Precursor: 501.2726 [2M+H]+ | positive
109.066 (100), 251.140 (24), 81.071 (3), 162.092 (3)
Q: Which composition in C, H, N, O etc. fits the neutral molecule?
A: C13H18N2O3
Q: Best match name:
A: N-(2,5-dioxopyrrolidin-3-yl)-N-ethyl-2-methylcyclopent-1-ene-1-carboxamide
Q: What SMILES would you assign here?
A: C1CCC(C)=C1C(=O)N(CC)C1CC(=O)NC1=O
Q: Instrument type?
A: Bruker timsTOF Pro 2
Q: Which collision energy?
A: 20/40/60 eV combined
Q: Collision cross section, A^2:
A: 209.0
